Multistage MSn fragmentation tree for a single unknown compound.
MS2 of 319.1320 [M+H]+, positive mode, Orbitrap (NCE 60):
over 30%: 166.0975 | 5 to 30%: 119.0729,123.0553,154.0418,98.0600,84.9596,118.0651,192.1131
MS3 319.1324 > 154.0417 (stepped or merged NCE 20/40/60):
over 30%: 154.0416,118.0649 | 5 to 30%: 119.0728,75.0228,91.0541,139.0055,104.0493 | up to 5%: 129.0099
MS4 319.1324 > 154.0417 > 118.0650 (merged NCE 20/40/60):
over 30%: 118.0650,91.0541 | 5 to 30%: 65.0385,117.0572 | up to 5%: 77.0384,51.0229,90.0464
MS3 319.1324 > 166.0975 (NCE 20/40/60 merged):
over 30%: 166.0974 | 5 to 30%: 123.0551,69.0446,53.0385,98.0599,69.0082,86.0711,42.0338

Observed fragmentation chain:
C16H20ClN4O+ -(C8H11N3O)-> C8H9ClN+ -(ClH)-> C8H8N+
C16H20ClN4O+ -(C8H8ClN)-> C8H12N3O+
{"formula": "C16H19ClN4O", "smiles": "Cc1[nH]c(N2CCN(c3cccc(Cl)c3)CC2)nc(=O)c1C"}
